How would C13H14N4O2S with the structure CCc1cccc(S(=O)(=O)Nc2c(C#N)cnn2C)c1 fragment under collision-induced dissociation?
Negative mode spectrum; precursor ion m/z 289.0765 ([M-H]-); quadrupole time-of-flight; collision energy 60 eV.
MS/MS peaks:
(119.037,100) C5H3N4- / (92.026,82) C4H2N3- / (90.010,66) C4N3- / (121.052,17) C5H5N4- / (106.043,16) C5H4N3- / (77.015,13) C4HN2- / (106.029,12) / (63.963,7) O2S-
(121.066,5) / (91.030,5) C5H3N2- / (209.084,4) / (91.018,4) / (194.059,3) / (65.015,3) / (105.072,2) C8H9- / (106.032,2)
